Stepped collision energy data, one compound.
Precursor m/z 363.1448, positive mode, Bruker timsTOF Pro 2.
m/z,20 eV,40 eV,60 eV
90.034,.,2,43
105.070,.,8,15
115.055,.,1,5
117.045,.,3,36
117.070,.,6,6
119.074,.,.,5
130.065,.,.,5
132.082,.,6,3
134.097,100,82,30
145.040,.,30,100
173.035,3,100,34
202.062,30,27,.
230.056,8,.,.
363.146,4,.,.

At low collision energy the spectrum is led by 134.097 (C9H12N+); at high energy, 145.040 (C8H5N2O+) takes over.
Question: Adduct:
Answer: [M+H]+
Question: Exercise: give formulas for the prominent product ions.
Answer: 202.062 C10H8N3O2+, 173.035 C9H5N2O2+, 145.040 C8H5N2O+, 134.097 C9H12N+, 117.045 C7H5N2+, 105.070 C8H9+
Question: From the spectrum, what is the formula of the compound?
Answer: C20H18N4O3
Question: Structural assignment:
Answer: c12ccccc1c(C(=O)NCC(=O)N1CCc3ccccc3C1)n[nH]c2=O
Question: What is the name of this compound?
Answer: 4-oxo-N-[2-oxo-2-(1,2,3,4-tetrahydroisoquinolin-2-yl)ethyl]-3,4-dihydrophthalazine-1-carboxamide
